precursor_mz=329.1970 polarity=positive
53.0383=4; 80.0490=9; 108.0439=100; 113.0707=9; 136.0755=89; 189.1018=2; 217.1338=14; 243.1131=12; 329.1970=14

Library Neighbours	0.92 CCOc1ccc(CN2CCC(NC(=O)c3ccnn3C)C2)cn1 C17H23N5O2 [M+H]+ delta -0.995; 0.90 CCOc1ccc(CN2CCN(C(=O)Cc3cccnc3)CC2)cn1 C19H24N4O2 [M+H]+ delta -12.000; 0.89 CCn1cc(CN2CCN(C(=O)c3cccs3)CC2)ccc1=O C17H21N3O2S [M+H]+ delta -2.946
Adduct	[M+H]+
Neutral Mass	328.1899
Candidate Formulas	C18H24N4O2 (-0.6 ppm), C18H32OS2 (+0.8 ppm), C13H25ClN8 (+2.0 ppm), C11H21FN10O (+4.1 ppm), C15H30F2O3S (+4.1 ppm); 16 CHNOPSFCl formulas within 5 ppm
Formula	C18H24N4O2
Precursor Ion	C18H25N4O2+
Fragments	136.0755 C8H10NO+, 108.0439 C6H6NO+, 80.0490 C5H6N+
Smiles	c1(C(=O)N2CCN(Cc3ccc(OCC)nc3)CC2)cccn1C
Name	1-[(6-ETHOXYPYRIDIN-3-YL)METHYL]-4-(1-METHYL-1H-PYRROLE-2-CARBONYL)PIPERAZINE
Instrument	Orbitrap ID-X
Collision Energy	merged NCE 15/20/60
